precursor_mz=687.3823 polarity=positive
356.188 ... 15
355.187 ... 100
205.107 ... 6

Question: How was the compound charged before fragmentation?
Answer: [2M+Na]+
Question: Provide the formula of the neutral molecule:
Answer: C16H24N6O2
Question: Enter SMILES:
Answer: COC1CC(c2nncn2C)N(C(=O)c2cc(C(C)(C)C)n[nH]2)C1
Question: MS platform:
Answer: Bruker timsTOF Pro 2
Question: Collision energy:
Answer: 60 eV
Question: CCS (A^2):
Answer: 258.8
